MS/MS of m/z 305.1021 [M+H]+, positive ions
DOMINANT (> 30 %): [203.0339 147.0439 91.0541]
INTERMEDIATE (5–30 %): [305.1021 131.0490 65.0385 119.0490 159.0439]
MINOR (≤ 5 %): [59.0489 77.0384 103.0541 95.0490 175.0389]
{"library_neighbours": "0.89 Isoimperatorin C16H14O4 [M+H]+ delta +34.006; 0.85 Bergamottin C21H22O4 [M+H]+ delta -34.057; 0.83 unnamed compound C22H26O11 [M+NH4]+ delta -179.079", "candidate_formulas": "C16H16O6 (+0.4 ppm), C9H16N6O4S (-1.8 ppm), C9H22ClN2O5P (-2.2 ppm); 31 CHNOPSFCl formulas within 5 ppm", "formula": "C16H16O6", "diagnostic_ions": "77.0384 = phenyl", "class": "Phenylpropanoids and polyketides > Coumarins and derivatives", "np_class": "Shikimates and Phenylpropanoids / Coumarins / Furocoumarins", "smiles": "CC(C)(O)C(O)COc1c2ccoc2cc2oc(=O)ccc12", "name": "Oxypeucedanin", "main_family": "Apiaceae", "instrument": "Orbitrap ID-X, MSn scans merged into one pseudo-MS2", "collision_energy": "NCE 20/30/40/60 merged"}
